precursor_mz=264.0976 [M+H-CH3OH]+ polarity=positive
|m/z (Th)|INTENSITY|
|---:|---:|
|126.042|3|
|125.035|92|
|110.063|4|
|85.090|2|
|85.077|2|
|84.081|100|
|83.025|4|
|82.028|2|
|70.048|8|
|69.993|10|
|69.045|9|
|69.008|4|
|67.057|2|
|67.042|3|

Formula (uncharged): C13H17N3O5. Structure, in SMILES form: C1CCCN(C(=O)C(=O)Nc2cc(C)on2)C1C(=O)OC. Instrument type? Bruker timsTOF Pro 2. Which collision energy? 40 eV. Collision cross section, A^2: 152.6.
